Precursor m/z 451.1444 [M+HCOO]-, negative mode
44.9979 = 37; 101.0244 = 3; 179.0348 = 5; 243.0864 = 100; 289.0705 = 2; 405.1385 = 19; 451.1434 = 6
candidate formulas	C16H21F3N4O5 (-0.5 ppm), C19H26ClF3N2S (+1.1 ppm), C17H26O11 (-3.2 ppm), C19H28F2O3S2 (+3.5 ppm); 80 CHNOPSFCl formulas within 5 ppm
formula	C17H26O11
rdbe	5
np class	Terpenoids > Monoterpenoids > Iridoids monoterpenoids
name	Shanzhiside methyl ester
smiles	C12C(OC3OC(CO)C(O)C(O)C3O)OC=C(C(=O)OC)C1C(O)CC2(C)O
reported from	Barleria lupulina, Lamium amplexicaule and 36 more
instrument	Orbitrap ID-X
collision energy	20% (normalized)
